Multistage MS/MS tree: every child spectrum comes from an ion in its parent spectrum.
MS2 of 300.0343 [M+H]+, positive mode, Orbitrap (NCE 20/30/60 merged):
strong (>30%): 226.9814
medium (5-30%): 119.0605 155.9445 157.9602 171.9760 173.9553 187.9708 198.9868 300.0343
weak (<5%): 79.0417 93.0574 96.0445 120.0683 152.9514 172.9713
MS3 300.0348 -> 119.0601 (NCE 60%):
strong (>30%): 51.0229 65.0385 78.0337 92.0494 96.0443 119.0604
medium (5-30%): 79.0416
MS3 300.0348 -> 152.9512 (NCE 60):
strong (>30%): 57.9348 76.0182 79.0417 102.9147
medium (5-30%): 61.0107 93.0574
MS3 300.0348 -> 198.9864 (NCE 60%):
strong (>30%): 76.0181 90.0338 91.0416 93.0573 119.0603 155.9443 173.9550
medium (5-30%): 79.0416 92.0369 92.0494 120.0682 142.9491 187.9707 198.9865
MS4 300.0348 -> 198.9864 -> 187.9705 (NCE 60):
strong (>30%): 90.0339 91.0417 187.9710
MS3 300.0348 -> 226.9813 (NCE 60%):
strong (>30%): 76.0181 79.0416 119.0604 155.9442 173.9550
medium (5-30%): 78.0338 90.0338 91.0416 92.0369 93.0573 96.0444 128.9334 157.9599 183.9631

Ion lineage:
C11H15BrN3O2+ -(C4H8BrNO2)-> C7H7N2+
C11H15BrN3O2+ -(C4H7NO2)-> C7H8BrN2+
C11H15BrN3O2+ -(C3H7NO)-> C8H8BrN2O+
{"formula": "C11H14BrN3O2", "smiles": "c1(C(=O)N2CC(O)C2)cc(Br)cnc1N(C)C"}
